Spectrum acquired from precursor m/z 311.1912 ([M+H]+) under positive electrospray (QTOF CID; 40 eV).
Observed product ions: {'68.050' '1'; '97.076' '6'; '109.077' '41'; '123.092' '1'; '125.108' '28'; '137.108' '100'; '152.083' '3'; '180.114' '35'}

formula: C15H26N4OS
smiles: CSC1CCC(NC(=O)NCc2c(C)nn(CC)c2C)C1
